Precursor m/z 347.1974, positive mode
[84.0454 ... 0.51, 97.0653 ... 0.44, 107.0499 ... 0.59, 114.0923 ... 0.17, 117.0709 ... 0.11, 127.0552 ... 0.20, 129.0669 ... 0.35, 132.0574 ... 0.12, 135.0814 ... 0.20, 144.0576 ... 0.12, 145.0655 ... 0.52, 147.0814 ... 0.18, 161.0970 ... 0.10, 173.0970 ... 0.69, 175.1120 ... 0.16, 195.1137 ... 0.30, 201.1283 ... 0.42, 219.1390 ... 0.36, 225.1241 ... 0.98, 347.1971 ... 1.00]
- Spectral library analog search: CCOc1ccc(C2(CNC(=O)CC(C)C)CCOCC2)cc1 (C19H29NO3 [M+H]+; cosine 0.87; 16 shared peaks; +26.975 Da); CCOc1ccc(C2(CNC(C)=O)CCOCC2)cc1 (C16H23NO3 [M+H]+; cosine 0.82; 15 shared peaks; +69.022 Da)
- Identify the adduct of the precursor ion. [M+H]+
- Which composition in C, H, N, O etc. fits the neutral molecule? C19H26N2O4
- What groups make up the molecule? amide; lactam; benzene ring
- Give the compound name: N-{[4-(4-ethoxyphenyl)oxan-4-yl]methyl}-5-oxopyrrolidine-2-carboxamide
- Output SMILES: C1CC(=O)NC1C(=O)NCC1(c2ccc(OCC)cc2)CCOCC1
- Which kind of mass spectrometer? Bruker timsTOF Pro 2
- Which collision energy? stepped 20/40/60 eV
